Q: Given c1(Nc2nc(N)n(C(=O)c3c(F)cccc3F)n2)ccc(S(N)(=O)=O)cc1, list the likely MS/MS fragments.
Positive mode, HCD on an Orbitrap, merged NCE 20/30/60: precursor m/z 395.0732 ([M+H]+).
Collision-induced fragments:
mass/charge  I  assignment
141.015  100.0  C7H3F2O+
174.078  7.7  C8H8N5+
395.074  3.6  C15H13F2N6O3S+
132.055  2.2
238.040  2.1  C8H8N5O2S+
